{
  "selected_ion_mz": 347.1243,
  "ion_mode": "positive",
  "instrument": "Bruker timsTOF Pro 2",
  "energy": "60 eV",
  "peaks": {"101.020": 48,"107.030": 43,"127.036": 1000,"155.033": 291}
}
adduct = [M+H]+
formula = C15H20F2N2O3S
fragments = 127.036 C7H5F2+
smiles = CC(C)NS(=O)(=O)C1CCN(C(=O)c2ccc(C(F)F)cc2)C1
